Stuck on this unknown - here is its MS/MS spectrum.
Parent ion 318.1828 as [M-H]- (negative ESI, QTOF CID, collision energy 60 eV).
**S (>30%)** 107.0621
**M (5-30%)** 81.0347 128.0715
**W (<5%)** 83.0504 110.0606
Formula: C17H25N3O3
Smiles: C(=O)(OC(C)(C)C)C1CCCN(C(=O)Nc2ccncc2C)C1
Name: tert-butyl 1-[(3-methylpyridin-4-yl)carbamoyl]piperidine-3-carboxylate
